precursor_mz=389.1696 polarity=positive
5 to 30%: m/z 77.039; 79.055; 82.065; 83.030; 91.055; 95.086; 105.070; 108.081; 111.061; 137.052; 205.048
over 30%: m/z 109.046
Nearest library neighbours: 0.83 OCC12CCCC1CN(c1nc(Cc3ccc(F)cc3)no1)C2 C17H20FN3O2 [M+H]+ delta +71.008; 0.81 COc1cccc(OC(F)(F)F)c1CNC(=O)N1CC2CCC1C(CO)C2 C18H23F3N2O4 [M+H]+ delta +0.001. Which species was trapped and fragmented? [M+H]+. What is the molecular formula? C18H23F3N2O4. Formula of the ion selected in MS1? C18H24F3N2O4+. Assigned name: 4-cyclopropyl-4-hydroxy-N-{[2-methoxy-6-(trifluoromethoxy)phenyl]methyl}piperidine-1-carboxamide. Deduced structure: COc1cccc(OC(F)(F)F)c1CNC(=O)N1CCC(O)(C2CC2)CC1. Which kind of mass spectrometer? Bruker timsTOF Pro 2. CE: 60 eV. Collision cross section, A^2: 186.1.
